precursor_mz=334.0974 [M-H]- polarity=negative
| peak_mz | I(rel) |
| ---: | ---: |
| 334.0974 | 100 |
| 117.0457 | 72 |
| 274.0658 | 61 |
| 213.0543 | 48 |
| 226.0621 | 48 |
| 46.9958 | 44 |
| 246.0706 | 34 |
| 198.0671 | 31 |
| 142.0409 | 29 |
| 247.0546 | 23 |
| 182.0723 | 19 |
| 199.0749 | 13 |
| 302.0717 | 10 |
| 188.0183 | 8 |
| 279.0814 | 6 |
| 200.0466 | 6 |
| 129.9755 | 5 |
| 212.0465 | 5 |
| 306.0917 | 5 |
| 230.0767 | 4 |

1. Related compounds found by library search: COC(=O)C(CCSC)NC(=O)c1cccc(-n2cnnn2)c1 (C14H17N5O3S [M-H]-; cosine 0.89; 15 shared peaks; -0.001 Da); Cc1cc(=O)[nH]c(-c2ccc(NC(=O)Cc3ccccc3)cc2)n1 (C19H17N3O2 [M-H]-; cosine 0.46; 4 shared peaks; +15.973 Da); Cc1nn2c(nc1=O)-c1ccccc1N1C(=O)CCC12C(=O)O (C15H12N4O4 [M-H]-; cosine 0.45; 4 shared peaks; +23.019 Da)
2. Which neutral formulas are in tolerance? C9H24Cl2N5O2P (+0.6 ppm), C14H17N5O3S (-1.6 ppm), C8H16F3N5O6 (-1.8 ppm), C12H11F2N9O (-2.3 ppm), C13H21NO7S (+2.4 ppm); 33 CHNOPSFCl formulas within 5 ppm
3. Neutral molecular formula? C14H17N5O3S
4. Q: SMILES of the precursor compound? n1nncn1-c1ccc(C(=O)NC(CCSC)C(=O)OC)cc1
5. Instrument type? Orbitrap ID-X
6. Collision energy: NCE 20%
